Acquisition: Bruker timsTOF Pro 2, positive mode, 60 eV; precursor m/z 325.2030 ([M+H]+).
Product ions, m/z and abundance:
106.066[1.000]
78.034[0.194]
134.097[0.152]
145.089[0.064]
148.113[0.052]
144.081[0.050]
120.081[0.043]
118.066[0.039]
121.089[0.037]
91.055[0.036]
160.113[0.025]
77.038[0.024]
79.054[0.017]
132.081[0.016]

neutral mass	324.1950
precursor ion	C19H25N4O+
fragments	134.097 C9H12N+, 106.066 C7H8N+, 78.034 C5H4N+
diagnostic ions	91.055 = benzyl/tropylium, 77.038 = phenyl
formula	C19H24N4O
rdbe	10
groups	aniline nitrogen, urea, benzene ring, pyridine
smiles	CC(NC(=O)N1Cc2ccccc2N(C)CC1C)c1ccccn1
